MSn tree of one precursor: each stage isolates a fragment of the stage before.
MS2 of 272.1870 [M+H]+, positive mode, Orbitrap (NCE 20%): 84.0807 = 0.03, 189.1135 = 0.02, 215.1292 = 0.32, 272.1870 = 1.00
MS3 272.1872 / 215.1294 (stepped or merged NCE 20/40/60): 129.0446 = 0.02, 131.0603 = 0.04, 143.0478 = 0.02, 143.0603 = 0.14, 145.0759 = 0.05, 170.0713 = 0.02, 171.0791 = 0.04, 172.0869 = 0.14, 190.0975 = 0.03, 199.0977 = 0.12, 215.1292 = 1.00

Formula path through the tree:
C15H22N5+, minus C3H7N gives C12H15N4+
FORMULA: C15H21N5
SMILES: CN1CCN(c2nc(N(C)C)c3ccccc3n2)CC1
